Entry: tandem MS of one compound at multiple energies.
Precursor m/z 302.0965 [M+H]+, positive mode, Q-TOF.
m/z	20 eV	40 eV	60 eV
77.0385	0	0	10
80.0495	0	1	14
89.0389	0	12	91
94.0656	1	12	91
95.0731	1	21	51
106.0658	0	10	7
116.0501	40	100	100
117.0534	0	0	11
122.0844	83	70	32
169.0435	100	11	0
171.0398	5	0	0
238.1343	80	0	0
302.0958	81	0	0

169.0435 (C7H9N2OS+) rules the low-energy spectrum, and 116.0501 (C8H6N+) rules the high-energy one.
1. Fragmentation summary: 169.0435 C7H9N2OS+; 122.0844 C7H10N2+; 116.0501 C8H6N+; 94.0656 C6H8N+; 89.0389 C7H5+; 77.0385 C6H5+
2. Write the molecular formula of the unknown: C15H15N3O2S
3. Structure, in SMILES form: Cc1cc(C)nc(NS(=O)(=O)Cc2ccc(C#N)cc2)c1
